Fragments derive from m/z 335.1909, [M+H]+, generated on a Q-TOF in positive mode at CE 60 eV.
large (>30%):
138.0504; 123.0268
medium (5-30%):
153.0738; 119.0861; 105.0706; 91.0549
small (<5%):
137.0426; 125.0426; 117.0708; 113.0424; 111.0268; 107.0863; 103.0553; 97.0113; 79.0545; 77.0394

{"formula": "C17H26N4OS", "smiles": "CCn1cnnc1C1CN(Cc2ccc(C(C)(C)C)s2)CCO1", "name": "4-[(5-tert-butylthiophen-2-yl)methyl]-2-(4-ethyl-4H-1,2,4-triazol-3-yl)morpholine"}
